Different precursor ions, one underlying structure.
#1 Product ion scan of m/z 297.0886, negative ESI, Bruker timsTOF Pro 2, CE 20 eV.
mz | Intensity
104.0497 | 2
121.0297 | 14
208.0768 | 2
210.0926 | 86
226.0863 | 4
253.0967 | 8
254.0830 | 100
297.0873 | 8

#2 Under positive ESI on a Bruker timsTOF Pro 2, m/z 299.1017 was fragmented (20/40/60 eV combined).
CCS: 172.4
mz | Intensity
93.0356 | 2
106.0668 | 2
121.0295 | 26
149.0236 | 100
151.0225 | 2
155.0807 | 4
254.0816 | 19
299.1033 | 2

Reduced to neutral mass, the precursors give 298.0959 from 297.0886 as [M-H]-, 298.0944 from 299.1017 as [M+H]+.
Top-ranked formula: C16H14N2O4. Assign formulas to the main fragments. from the [M-H]- precursor, 254.0830 C15H12NO3-; 253.0967 C15H13N2O2-; 226.0863 C14H12NO2-; 210.0926 C14H12NO-; 121.0297 C7H5O2-. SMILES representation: NC(=O)C(NC(=O)c1ccc(C(=O)O)cc1)c1ccccc1.
